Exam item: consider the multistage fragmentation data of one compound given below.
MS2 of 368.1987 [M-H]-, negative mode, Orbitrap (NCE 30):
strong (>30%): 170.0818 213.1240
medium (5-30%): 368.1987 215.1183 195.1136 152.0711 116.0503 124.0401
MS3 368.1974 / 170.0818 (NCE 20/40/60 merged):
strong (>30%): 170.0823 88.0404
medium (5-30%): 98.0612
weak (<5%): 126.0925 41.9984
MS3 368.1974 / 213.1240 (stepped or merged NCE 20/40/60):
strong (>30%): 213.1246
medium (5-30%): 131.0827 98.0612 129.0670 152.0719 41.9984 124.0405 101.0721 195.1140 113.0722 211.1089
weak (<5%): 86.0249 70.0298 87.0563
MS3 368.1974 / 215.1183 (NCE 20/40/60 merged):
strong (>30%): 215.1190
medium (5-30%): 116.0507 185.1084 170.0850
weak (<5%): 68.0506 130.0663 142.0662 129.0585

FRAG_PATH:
C21H26N3O3-, minus C13H14N2 gives C8H12NO3-
C21H26N3O3-, minus C11H9N gives C10H17N2O3-
C21H26N3O3-, minus C8H11NO2 gives C13H15N2O-
Elemental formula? C21H27N3O3
Structural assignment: CC(NC(=O)C1CCC1)C(=O)N1CCOCC1Cc1c[nH]c2ccccc12
